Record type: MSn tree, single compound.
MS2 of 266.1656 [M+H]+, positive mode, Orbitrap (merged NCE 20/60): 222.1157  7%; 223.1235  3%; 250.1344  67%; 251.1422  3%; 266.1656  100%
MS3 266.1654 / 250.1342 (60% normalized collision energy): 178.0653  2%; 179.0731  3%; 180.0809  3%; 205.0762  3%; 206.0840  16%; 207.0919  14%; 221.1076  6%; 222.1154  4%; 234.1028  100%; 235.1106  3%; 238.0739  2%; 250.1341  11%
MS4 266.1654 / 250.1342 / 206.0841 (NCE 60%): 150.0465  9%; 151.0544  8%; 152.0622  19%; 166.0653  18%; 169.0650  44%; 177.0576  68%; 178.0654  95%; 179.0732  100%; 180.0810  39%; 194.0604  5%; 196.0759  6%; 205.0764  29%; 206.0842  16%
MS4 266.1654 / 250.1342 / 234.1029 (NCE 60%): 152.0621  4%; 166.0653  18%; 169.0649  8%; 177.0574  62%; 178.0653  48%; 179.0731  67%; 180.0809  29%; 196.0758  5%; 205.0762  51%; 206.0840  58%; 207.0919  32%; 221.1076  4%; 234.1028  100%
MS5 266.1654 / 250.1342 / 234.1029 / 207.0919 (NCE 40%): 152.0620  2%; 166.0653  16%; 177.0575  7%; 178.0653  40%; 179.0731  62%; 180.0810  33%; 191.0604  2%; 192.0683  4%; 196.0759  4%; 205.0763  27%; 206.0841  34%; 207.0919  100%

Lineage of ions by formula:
C17H20N3+, minus CH4 gives C16H16N3+, minus C2H6N gives C14H10N2+
C17H20N3+, minus CH4 gives C16H16N3+, minus CH4 gives C15H12N3+, minus CHN gives C14H11N2+
Formula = C17H19N3
Class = Benzoquinolines
Smiles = CN(C)c1ccc2cc3ccc(N(C)C)cc3nc2c1
Name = Acridine orange
